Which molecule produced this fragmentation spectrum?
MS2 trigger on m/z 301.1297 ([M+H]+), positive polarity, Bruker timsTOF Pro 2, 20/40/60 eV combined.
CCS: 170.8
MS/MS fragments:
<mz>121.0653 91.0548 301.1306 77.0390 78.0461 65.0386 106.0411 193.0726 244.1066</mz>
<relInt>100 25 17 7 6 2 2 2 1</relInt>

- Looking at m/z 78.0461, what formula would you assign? C6H6+
- What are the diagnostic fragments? 91.0548 = benzyl/tropylium, 77.0390 = phenyl
- Suggest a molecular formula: C15H16N4O3
- Is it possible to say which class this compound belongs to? Organoheterocyclic compounds / Imidazopyrimidines
- What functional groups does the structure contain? methoxy; benzene ring; imidazole; pyrimidine
- State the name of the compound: 7-[(3-methoxyphenyl)methyl]-1,3-dimethyl-2,3,6,7-tetrahydro-1H-purine-2,6-dione
- 2D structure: COc1cccc(Cn2cnc3c2c(=O)n(C)c(=O)n3C)c1
